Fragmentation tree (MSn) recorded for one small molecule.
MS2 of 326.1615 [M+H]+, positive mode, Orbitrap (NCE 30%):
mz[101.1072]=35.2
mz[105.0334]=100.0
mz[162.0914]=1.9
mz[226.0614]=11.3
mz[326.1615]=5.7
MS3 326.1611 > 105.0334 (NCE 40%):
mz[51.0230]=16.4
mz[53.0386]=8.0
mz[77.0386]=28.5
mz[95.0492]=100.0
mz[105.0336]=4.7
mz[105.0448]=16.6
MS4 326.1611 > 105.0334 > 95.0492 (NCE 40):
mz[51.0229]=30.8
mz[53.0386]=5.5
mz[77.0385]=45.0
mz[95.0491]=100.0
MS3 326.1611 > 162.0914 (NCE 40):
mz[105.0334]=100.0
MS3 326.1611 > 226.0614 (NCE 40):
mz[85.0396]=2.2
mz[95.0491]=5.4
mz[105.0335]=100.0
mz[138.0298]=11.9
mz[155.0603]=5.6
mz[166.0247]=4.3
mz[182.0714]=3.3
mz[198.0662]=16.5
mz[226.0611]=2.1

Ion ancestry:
C17H20N5O2+ -(C10H15N5O)-> C7H5O+
C17H20N5O2+ -(C7H8N4O)-> C10H12NO+
{"formula": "C17H19N5O2", "smiles": "Nc1nccnc1C(=O)N1CCCN(C(=O)c2ccccc2)CC1"}
